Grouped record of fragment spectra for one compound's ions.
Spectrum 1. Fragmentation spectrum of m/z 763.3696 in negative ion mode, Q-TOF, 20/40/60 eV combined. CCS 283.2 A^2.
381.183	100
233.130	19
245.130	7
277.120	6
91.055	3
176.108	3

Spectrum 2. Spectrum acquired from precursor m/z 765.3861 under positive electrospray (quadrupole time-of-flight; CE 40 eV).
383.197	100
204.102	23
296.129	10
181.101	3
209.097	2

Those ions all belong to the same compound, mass 382.1884 from 763.3696 as [2M-H]-, 382.1894 from 765.3861 as [2M+H]+.
Formula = C22H26N2O4
Fragments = from the [2M+H]+ precursor, 383.197 C22H27N2O4+; 296.129 C18H18NO3+; 204.102 C12H14NO2+
Smiles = O=C(O)CN(CCc1ccccc1)C(=O)c1ccc(CN2CCOCC2)cc1
